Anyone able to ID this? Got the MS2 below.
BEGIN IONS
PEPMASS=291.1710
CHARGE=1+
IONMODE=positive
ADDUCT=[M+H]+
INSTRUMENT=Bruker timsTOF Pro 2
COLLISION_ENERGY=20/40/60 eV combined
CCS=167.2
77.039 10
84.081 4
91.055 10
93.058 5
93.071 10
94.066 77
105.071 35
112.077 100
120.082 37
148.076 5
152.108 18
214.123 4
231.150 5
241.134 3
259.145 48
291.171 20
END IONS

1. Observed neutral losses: CH4O (methanol) to 259.145
2. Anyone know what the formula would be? C16H22N2O3
3. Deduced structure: COCc1ccccc1CNC(=O)C1CC2OCCC2N1
